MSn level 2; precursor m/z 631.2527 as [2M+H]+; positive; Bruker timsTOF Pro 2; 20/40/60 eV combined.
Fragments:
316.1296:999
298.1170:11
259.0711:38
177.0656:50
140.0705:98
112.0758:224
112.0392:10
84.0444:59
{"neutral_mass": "315.1219", "formula": "C16H17N3O4", "fragments": "316.1296 C16H18N3O4+, 259.0711 C13H11N2O4+, 177.0656 C9H9N2O2+, 140.0705 C7H10NO2+, 112.0758 C6H10NO+, 84.0444 C4H6NO+", "smiles": "CCN1CC(C(=O)Nc2cccc3c2C(=O)N(C)C3=O)CC1=O"}
